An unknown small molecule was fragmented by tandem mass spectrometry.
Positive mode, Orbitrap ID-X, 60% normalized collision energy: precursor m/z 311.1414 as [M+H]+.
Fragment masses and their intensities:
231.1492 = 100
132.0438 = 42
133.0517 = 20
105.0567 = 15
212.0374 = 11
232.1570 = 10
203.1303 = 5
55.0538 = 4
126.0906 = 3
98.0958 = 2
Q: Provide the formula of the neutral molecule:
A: C15H22N2O3S
Q: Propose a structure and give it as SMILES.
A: CN(c1ccc(C(=O)N2CCCCCC2)cc1)S(C)(=O)=O
